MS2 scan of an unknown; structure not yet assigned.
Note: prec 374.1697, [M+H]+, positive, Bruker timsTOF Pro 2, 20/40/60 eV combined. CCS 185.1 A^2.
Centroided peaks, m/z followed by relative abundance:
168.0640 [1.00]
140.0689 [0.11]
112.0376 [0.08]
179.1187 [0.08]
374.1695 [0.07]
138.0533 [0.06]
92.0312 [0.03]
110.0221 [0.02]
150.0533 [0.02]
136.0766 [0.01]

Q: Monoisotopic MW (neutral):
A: 373.1613
Q: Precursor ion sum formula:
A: C17H23F3N3O3+
Q: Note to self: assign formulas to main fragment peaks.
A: 168.0640 C6H9F3NO+, 140.0689 C5H9F3N+, 112.0376 C3H5F3N+
Q: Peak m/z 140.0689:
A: C5H9F3N+
Q: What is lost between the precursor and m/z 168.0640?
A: C11H14N2O2
Q: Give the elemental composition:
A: C17H22F3N3O3
Q: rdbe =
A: 7
Q: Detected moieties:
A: amide; phenol; tertiary amine; aniline nitrogen; benzene ring; piperazine; morpholine
Q: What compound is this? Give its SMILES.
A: O=C(C1COCCN1CC(F)(F)F)N1CCN(c2ccc(O)cc2)CC1
